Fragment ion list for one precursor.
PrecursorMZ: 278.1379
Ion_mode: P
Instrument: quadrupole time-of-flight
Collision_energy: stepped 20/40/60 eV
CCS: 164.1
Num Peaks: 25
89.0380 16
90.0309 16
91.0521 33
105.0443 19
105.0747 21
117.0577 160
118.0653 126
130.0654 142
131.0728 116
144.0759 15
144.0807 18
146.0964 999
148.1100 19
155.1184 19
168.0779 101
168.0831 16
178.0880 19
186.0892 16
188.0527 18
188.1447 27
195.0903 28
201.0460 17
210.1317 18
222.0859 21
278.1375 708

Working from [M+Na]+: M = 278.1379 - 22.9892 = 255.1487 Da.
Formula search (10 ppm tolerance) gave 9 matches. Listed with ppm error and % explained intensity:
C14H17N5 +1.1 ppm, 92%
C11H18FN5O -3.4 ppm, 88%
C8H19F2N5O2 -7.8 ppm, 58%
C8H22ClN5O2 +9.7 ppm, 8%
C9H23FN3O2P -9.8 ppm, 72%
Preferred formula C14H17N5 -- +1.1 ppm, RDBE 9, strongest fragment support.
Main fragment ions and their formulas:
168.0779 C10H11NNa+, loss of C4H6N4
146.0964 C10H12N+, loss of C4H5N4Na
131.0728 C9H9N+, loss of C5H8N4Na
130.0654 C9H8N+, loss of C5H9N4Na
118.0653 C8H8N+, loss of C6H9N4Na
117.0577 C8H7N+, loss of C6H10N4Na
Substructure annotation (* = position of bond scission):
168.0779 *CN1c2ccccc2CC1C
146.0964 *CN1c2ccccc2CC1C
131.0728 *N1c2ccccc2CC1C
130.0654 *N1c2ccccc2CC1C
The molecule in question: 1-[(1-cyclopropyl-1H-1,2,3,4-tetrazol-5-yl)methyl]-2-methyl-2,3-dihydro-1H-indole (C14H17N5), SMILES CC1Cc2ccccc2N1Cc1nnnn1C1CC1.
